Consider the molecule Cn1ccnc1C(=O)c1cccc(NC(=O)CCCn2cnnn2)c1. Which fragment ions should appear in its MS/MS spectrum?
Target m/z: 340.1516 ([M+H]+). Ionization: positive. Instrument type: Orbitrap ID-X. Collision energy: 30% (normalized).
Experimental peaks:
{"peaks": [[83.0601, 8, "C4H7N2+"], [109.0394, 3, "C5H5N2O+"], [111.0551, 2, "C5H7N2O+"], [120.0441, 10, "C7H6NO+"], [127.0498, 30], [144.0805, 4, "C10H10N+"], [188.0704, 32, "C11H10NO2+"], [202.0972, 29, "C11H12N3O+"], [227.0926, 8], [228.0764, 7, "C12H10N3O2+"], [244.1192, 2], [252.1130, 8, "C15H14N3O+"], [270.1234, 100, "C15H16N3O2+"], [312.1450, 6]]}
